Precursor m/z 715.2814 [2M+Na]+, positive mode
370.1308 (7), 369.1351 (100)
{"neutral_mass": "346.1463", "formula": "C17H22N4O2S", "instrument": "Bruker timsTOF Pro 2", "collision_energy": "20 eV", "ccs": "266.2"}
